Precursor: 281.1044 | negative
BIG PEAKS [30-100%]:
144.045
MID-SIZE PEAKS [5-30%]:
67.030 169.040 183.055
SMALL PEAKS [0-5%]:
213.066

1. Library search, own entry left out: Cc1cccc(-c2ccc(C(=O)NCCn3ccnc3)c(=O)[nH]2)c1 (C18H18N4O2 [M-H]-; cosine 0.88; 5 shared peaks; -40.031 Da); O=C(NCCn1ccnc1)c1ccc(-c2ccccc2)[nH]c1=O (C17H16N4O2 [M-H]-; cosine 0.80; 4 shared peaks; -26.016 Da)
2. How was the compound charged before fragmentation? [M-H]-
3. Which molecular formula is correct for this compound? C15H14N4O2
4. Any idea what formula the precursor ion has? C15H13N4O2-
5. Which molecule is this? EiM08-40244
6. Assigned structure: O=C(NCCn1ccnc1)c1c[nH]c(=O)c2ccccc12
7. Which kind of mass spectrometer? Orbitrap ID-X
8. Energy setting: 60% (normalized)
